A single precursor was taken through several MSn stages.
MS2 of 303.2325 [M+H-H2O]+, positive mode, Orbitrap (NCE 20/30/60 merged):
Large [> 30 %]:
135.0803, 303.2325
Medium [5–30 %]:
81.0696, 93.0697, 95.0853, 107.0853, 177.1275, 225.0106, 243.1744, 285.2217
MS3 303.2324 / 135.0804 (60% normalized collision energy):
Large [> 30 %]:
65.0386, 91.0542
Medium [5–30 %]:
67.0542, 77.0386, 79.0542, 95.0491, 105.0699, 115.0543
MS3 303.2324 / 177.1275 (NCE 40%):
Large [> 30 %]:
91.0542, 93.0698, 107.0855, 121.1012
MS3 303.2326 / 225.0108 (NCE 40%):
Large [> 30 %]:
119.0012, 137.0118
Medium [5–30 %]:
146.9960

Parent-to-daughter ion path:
C20H31O2+, minus C11H20O gives C9H11O+
C20H31O2+, minus C8H14O gives C12H17O+
1. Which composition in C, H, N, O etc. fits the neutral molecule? C20H32O3
2. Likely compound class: Diterpenoids
3. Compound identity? DITERPENE DERIV 329
4. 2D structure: CC1=CC(=O)CC2C1(C)CCC(C)C2(C)CCC(C)CC(=O)O
